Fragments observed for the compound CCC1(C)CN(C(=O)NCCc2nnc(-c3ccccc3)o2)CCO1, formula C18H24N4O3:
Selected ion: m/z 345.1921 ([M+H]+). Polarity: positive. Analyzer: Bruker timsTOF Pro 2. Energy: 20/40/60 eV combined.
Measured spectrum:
intense [30-100%]: 130.123; 216.077; 345.193. moderate [5-30%]: 105.034; 119.061; 162.067; 173.072; 190.098.
